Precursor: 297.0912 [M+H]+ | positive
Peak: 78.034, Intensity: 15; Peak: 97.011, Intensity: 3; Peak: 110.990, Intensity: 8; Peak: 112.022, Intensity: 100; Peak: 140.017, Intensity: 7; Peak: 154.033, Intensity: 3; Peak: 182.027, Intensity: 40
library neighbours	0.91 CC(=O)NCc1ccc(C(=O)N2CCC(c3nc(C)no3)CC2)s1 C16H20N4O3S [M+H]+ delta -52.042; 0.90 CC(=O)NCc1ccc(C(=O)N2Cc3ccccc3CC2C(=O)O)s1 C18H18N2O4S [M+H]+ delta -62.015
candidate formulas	C13H16N2O4S (+2.9 ppm), C11H18FO6P (+4.8 ppm), C8H17ClN6O2S (+5.7 ppm); 47 CHNOPSFCl formulas within 10 ppm
formula	C13H16N2O4S
fragments	182.027 C8H8NO2S+; 154.033 C7H8NOS+; 140.017 C6H6NOS+; 112.022 C5H6NS+; 110.990 C5H3OS+; 78.034 C5H4N+
smiles	C1CC(C(=O)O)N(C(=O)c2ccc(CNC(C)=O)s2)C1
instrument	Bruker timsTOF Pro 2
collision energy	40 eV
ccs	168.2
